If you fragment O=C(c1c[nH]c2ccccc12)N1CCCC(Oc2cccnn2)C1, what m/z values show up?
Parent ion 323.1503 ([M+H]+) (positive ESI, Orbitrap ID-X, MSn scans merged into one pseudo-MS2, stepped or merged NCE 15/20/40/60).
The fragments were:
Peak m/z, RA, annotation
55.0541, 32, C4H7+
56.0493, 113, C3H6N+
63.0228, 21, C5H3+
84.0805, 999, C5H10N+
89.0385, 202, 
116.0493, 208, C8H6N+
144.0442, 530, C9H6NO+
227.1178, 571, C14H15N2O+
